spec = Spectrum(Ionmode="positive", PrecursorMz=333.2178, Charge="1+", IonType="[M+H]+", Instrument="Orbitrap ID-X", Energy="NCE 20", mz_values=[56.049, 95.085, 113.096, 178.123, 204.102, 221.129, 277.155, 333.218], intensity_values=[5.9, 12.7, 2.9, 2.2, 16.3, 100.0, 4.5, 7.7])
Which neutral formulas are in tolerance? C19H28N2O3 (+1.6 ppm), C16H29FN2O4 (-1.8 ppm), C9H26F2N8O3 (+2.8 ppm), C17H33O4P (-3.4 ppm), C14H29ClN6O (+4.2 ppm); 9 CHNOPSFCl formulas within 5 ppm
What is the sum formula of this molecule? C19H28N2O3
Which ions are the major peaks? 277.155 C15H21N2O3+; 221.129 C12H17N2O2+; 204.102 C12H14NO2+; 95.085 C7H11+; 56.049 C3H6N+
Deduced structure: CC1(C)CC(NC(=O)N2CCC(c3ccc(O)cc3)CC2)CCO1
